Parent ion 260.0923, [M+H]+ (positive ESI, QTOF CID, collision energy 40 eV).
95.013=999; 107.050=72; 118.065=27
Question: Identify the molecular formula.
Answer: C14H13NO4
Question: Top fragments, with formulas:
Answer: 95.013 C5H3O2+
Question: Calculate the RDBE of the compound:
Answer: 9
Question: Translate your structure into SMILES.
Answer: O=C(O)CCc1ccc(NC(=O)c2ccoc2)cc1
Question: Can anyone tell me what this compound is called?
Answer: 3-[4-(furan-3-amido)phenyl]propanoic acid
